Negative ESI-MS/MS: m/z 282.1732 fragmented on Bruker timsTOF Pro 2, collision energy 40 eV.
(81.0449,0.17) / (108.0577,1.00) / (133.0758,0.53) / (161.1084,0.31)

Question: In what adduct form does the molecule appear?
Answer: [M-H]-
Question: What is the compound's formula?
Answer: C16H21N5
Question: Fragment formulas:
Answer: 161.1084 C10H13N2-; 133.0758 C8H9N2-; 108.0577 C5H6N3-; 81.0449 C4H5N2-
Question: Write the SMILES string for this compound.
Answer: Cc1cc(N2CCCC2c2nc3c([nH]2)CCCC3)ncn1
